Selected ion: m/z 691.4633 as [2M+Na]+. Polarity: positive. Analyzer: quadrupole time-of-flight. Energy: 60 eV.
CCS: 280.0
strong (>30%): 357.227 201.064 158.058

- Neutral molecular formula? C18H30N4O2
- Fragment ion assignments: 357.227 C18H30N4NaO2+, 201.064 C9H10N2NaO2+, 158.058 C8H9NNaO+
- Elucidated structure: N(Cc1c(C)cc(C)[nH]c1=O)C(=O)N1CCN(CCC(C)C)CC1
